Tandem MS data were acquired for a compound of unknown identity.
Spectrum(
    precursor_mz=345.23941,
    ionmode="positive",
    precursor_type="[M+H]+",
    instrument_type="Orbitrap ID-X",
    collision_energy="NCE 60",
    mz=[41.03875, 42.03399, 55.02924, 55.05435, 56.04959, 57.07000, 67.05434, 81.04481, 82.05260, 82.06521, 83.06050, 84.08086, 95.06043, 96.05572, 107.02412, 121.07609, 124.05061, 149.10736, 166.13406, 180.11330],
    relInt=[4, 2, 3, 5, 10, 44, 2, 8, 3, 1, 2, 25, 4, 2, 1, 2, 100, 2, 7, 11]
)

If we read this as [M+H]+, the neutral should be 345.23941 - 1.0073 = 344.2321 Da.
10 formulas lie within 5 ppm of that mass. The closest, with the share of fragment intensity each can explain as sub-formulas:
C18H36N2S2 +0.4 ppm, 47%
C18H28N6O -0.9 ppm, 100%
C10H30ClFN10 -1.8 ppm, 66%
C15H29FN6O2 -4.3 ppm, 99%
Candidate C18H28N6O preferred (-0.9 ppm, RDBE 8); candidates such as C15H29FN6O2 achieve the same coverage only with more heteroatom kinds.
Explaining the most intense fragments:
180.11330 C9H14N3O+, loss of C9H15N3
124.05061 C5H6N3O+, loss of C13H23N3
84.08086 C5H10N+, loss of C13H19N5O; tetrahydropyridinium (piperidine type)
57.07000 C4H9+, loss of C14H20N6O; butyl cation
56.04959 C3H6N+, loss of C15H23N5O
Suggested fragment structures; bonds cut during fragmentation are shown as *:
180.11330 *C(=O)Nc1cnn(CC(C)C)c1C
124.05061 *C(=O)Nc1cnn(*)c1C
84.08086 *C1CCN(*)CC1
57.07000 *CC(C)C
Solution: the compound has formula C18H28N6O and SMILES Cc1c(NC(=O)N2CCC(c3ccnn3C)CC2)cnn1CC(C)C.
